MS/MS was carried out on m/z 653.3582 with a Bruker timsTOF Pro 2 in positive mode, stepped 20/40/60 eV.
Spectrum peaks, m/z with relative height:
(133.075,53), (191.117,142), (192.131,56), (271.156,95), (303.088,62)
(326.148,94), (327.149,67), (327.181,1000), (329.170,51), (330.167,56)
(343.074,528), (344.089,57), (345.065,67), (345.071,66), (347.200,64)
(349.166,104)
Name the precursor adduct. [2M+H]+
Give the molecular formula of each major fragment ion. 327.181 C18H23N4O2+; 271.156 C15H19N4O+; 191.117 C11H15N2O+
Best-fit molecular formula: C18H22N4O2
double_bond_equivalents: 10
Annotated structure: CCn1cc(CC(=O)N2CC(C)C(=O)N(C)c3ccccc32)cn1
